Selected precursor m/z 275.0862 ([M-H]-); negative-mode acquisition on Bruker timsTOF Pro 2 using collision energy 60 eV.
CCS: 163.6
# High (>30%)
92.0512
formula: C14H16N2O2S
smiles: Cc1cc(CSC(C)C(=O)Nc2ccccc2)on1
